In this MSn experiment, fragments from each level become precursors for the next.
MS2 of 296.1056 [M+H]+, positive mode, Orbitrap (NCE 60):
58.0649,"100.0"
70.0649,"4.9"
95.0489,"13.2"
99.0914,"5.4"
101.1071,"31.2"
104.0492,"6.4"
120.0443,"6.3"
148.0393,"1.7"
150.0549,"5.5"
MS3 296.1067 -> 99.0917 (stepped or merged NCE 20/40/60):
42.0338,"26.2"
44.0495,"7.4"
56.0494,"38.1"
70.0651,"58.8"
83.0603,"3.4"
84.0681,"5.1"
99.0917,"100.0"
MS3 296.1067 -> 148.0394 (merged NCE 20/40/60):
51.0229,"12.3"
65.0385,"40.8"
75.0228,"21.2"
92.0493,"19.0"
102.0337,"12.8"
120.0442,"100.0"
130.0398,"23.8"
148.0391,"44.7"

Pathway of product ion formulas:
C13H18N3O3S+ -(C8H7NO3S)-> C5H11N2+
FORMULA	C13H17N3O3S
SMILES	C1CN(S(=O)(=O)Cc2noc3ccccc23)CCN1C
